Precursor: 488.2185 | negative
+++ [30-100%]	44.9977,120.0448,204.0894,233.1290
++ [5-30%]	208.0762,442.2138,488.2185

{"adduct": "[M+HCOO]-", "formula": "C27H29N3O3", "neutral_losses": "CH2O2 (formic acid from the adduct) to 442.2138", "smiles": "c1ccccc1C(NC(=O)NCC1CC(=O)N(c2ccc(OCC)cc2)C1)c1ccccc1", "instrument": "Orbitrap ID-X", "collision_energy": "stepped or merged NCE 15/20/60"}
